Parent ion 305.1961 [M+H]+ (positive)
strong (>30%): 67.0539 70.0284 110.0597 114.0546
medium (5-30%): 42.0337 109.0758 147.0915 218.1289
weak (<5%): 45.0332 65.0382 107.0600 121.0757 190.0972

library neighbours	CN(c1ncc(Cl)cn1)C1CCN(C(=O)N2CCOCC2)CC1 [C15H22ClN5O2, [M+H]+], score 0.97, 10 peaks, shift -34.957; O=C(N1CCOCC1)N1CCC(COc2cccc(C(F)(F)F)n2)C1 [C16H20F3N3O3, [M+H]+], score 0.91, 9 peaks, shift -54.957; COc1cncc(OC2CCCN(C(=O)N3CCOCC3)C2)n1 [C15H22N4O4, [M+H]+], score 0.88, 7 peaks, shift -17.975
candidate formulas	C11H24F4N4O (+0.7 ppm), C15H28O6 (+0.8 ppm), C11H25ClN8 (-0.8 ppm), C16H24N4O2 (-3.6 ppm), C14H23F3N4 (+4.4 ppm); 7 CHNOPSFCl formulas within 5 ppm
formula	C16H24N4O2
fragments	114.0546 C5H8NO2+; 70.0284 C3H4NO+; 67.0539 C5H7+
smiles	CN(c1ccccn1)C1CCN(C(=O)N2CCOCC2)CC1
instrument	Orbitrap ID-X
collision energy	NCE 60
